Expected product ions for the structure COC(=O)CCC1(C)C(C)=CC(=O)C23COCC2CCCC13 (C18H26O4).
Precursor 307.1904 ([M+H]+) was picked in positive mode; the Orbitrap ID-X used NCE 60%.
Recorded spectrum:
30-100% at m/z 185.1322 [C14H17+]	187.1479 [C14H19+]	69.0695 [C5H9+]	145.1009 [C11H13+]	183.1165 [C14H15+]	157.1008 [C12H13+]	170.1088 [C13H14+].
5-30% at m/z 197.1320 [C15H17+]	119.0849 [C9H11+]	143.0852 [C11H11+]	91.0537 [C7H7+]	93.0695 [C7H9+]	105.0695 [C8H9+]	131.0851 [C10H11+]	159.1166 [C12H15+].
